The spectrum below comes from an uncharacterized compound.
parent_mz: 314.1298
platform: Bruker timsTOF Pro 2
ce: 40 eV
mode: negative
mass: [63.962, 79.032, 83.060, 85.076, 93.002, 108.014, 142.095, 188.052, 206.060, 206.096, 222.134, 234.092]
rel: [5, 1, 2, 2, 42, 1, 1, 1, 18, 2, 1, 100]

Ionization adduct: [M-H]-. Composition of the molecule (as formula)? C12H21N5O3S. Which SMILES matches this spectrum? CCS(=O)(=O)NCC(=O)N1CCN(Cc2cn[nH]c2)CC1.
